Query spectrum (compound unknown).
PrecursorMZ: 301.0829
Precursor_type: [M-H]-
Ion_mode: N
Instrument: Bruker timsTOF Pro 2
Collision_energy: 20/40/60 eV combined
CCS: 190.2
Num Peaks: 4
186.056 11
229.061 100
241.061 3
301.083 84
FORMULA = C15H14N2O5
SMILES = O=C(O)CCNC(=O)c1ccc(NC(=O)c2ccco2)cc1
